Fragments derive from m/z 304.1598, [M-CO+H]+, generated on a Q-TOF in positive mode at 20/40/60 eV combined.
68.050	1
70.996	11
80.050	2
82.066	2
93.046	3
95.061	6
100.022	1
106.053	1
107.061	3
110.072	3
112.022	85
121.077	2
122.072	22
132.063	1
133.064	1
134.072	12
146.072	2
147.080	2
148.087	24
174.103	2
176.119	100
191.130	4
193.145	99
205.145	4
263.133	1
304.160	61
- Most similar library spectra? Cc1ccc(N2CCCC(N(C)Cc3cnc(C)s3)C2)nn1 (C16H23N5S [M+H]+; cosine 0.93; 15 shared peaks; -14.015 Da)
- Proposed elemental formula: C16H21N5OS
- Annotate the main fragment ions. 193.145 C10H17N4+; 176.119 C10H14N3+; 148.087 C8H10N3+; 122.072 C6H8N3+; 112.022 C5H6NS+
- Proposed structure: Cc1nc(CN2CCCN(C(=O)Nc3cccnc3)CC2)cs1
- What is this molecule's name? 4-[(2-methyl-1,3-thiazol-4-yl)methyl]-N-(pyridin-3-yl)-1,4-diazepane-1-carboxamide
